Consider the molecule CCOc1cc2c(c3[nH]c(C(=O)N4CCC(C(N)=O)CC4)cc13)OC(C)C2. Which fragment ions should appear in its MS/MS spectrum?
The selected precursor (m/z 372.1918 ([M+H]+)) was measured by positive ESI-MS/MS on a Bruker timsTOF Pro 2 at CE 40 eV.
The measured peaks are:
s (30-100%): [216.1027 [C13H14NO2+] / 244.0975 [C14H14NO3+]]
m (5-30%): [187.0635 [C11H9NO2+] / 112.0768 [C6H10NO+] / 129.1035 [C6H13N2O+]]
w (0-5%): [84.0814 [C5H10N+] / 127.0875 [C6H11N2O+] / 110.0609 [C6H8NO+]]
Ion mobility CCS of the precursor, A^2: 196.0
